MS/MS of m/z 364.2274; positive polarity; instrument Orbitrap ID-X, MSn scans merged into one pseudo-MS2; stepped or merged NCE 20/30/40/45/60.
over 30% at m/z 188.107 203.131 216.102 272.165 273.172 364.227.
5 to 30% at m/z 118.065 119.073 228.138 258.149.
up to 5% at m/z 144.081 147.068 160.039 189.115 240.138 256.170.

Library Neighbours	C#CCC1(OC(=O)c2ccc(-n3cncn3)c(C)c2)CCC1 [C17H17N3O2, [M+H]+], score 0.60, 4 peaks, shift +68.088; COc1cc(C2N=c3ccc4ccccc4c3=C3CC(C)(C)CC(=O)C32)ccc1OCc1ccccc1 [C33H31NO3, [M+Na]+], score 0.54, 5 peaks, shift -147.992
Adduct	[M+H]+
Formula	C24H29NO2
Fragments	273.172 C17H23NO2+, 272.165 C17H22NO2+, 258.149 C16H20NO2+, 228.138 C15H18NO+, 216.102 C13H14NO2+, 203.131 C13H17NO+, 188.107 C12H14NO+, 119.073 C8H9N+
Class	Organoheterocyclic compounds > Quinolines and derivatives > Benzoquinolines
Groups	ketone, benzene ring
Smiles	CC1(C)CC(=O)C2=C(C1)NC1=C(C(=O)CC(C)(C)C1)C2Cc1ccccc1
Name	9-Benzyl-3,3,6,6-tetramethyl-3,4,6,7,9,10-hexahydro-1,8(2H,5H)-acridinedione
